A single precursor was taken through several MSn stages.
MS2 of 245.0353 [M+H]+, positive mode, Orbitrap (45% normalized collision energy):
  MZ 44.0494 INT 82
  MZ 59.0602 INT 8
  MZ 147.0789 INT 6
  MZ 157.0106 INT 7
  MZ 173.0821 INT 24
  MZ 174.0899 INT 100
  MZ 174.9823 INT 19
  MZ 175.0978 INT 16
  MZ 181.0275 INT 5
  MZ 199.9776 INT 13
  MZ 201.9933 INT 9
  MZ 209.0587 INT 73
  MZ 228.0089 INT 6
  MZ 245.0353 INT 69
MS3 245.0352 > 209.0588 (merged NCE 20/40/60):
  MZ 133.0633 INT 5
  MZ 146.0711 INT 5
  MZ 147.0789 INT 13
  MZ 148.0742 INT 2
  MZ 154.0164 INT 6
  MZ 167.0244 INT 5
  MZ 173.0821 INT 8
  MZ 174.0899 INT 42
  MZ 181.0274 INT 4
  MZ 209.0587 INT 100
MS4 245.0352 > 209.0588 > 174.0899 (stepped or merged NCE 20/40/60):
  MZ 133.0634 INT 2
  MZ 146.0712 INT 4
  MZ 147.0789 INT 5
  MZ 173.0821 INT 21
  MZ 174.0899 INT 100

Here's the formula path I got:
C9H11Cl2N4+ -(ClH)-> C9H10ClN4+ -(Cl)-> C9H10N4+
FORMULA: C9H10Cl2N4
SMILES: Nc1cc(Cl)c(NC2=NCCN2)c(Cl)c1
NAME: apraclonidine
